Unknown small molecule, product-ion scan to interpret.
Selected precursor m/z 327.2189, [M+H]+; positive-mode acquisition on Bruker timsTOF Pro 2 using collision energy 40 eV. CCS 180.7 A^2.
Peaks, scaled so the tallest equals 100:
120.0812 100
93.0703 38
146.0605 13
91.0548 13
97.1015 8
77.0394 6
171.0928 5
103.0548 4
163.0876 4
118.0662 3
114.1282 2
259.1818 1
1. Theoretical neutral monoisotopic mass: 326.2107
2. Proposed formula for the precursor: C19H27N4O+
3. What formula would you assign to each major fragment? 171.0928 C11H11N2+, 146.0605 C9H8NO+, 120.0812 C8H10N+, 103.0548 C8H7+, 97.1015 C7H13+, 93.0703 C7H9+, 91.0548 C7H7+, 77.0394 C6H5+
4. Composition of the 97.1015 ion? C7H13+
5. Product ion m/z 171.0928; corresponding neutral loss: C8H16N2O
6. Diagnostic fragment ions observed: 91.0548 = benzyl/tropylium; 77.0394 = phenyl
7. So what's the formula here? C19H26N4O
8. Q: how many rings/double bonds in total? 9
9. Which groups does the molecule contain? urea, benzene ring, pyrazole
10. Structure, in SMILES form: CC1(C)CCCC1NC(=O)NCc1ccc(Cn2cccn2)cc1
11. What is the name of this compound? 3-(2,2-dimethylcyclopentyl)-1-({4-[(1H-pyrazol-1-yl)methyl]phenyl}methyl)urea
